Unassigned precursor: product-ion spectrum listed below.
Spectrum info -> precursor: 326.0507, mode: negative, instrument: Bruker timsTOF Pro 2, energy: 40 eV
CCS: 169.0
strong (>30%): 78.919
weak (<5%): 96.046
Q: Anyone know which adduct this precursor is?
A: [M-H]-
Q: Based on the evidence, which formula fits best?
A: C13H18BrN3O2
Q: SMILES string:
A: CC(C)c1ncc(Br)c(C(=O)NC2(CCO)CC2)n1
